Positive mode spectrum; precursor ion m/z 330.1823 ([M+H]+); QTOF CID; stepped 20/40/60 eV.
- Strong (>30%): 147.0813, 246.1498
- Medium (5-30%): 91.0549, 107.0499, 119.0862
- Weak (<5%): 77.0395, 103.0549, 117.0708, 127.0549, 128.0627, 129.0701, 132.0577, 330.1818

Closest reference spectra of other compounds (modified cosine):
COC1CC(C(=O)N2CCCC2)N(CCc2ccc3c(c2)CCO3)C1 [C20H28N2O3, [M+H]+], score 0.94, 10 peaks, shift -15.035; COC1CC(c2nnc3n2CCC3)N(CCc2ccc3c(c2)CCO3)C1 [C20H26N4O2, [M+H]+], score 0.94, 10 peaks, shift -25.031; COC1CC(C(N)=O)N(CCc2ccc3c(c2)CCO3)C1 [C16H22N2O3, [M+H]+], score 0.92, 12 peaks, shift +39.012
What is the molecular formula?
C18H23N3O3
Label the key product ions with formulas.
246.1498 C15H20NO2+; 147.0813 C10H11O+; 91.0549 C7H7+
Best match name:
(2R,3S)-4-[2-(2,3-dihydro-1-benzofuran-5-yl)ethyl]-2-methyl-3-(3-methyl-1,2,4-oxadiazol-5-yl)morpholine
Tentative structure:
Cc1noc(C2C(C)OCCN2CCc2ccc3c(c2)CCO3)n1
